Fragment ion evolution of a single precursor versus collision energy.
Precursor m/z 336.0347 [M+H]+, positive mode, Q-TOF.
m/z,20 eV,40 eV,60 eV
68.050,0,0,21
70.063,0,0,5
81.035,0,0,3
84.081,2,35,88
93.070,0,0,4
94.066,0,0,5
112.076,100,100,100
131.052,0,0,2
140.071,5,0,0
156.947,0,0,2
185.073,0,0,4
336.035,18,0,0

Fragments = 112.076 C6H10NO+, 84.081 C5H10N+, 68.050 C4H6N+
Formula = C14H14BrN3O2
Smiles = c1c(Br)cccc1-c1noc(C2(C)CCN(C)C2=O)n1
